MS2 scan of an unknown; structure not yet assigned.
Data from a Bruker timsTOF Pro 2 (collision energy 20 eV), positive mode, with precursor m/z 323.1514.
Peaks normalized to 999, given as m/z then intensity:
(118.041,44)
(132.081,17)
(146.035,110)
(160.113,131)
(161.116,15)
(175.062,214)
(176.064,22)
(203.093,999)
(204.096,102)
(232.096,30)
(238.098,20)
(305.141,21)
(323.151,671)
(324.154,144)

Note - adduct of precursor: [M+H]+
What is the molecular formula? C18H18N4O2
Report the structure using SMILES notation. O=C(c1ccc2nc[nH]c2n1)N1CCCOC(c2ccccc2)C1
